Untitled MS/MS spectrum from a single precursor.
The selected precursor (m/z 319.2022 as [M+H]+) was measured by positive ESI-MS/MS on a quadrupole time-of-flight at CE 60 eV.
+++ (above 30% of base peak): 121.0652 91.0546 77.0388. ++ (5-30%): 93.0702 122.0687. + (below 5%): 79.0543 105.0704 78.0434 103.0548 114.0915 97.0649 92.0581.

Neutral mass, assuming [M+H]+: 319.2022 - 1.0073 = 318.1949 Da.
Mass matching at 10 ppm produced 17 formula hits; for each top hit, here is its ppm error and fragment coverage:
C18H26N2O3 +1.8 ppm, 100%
C12H27N6O2P +5.1 ppm, 99%
C16H23FN6 -6.0 ppm, 95%
C11H23FN8O2 +6.7 ppm, 99%
Fragment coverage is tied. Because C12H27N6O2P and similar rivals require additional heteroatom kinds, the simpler C18H26N2O3 is chosen (+1.8 ppm; RDBE 7).
Key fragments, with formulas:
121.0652 C8H9O+, loss of C10H18N2O2
105.0704 C8H9+, loss of C10H18N2O3
93.0702 C7H9+, loss of C11H18N2O3
91.0546 C7H7+, loss of C11H20N2O3; benzyl/tropylium
79.0543 C6H7+, loss of C12H20N2O3
77.0388 C6H5+, loss of C12H22N2O3; phenyl
Pieces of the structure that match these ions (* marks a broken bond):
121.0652 *Cc1ccc(C)cc1O*
105.0704 *Cc1ccc(C)cc1*
93.0702 *c1ccc(C)cc1*
91.0546 *c1ccc(C)cc1*
Conclusion: 1-{[4-methyl-2-(propan-2-yloxy)phenyl]methyl}-3-{7-oxabicyclo[2.2.1]heptan-2-yl}urea, C18H26N2O3, Cc1ccc(CNC(=O)NC2CC3CCC2O3)c(OC(C)C)c1.
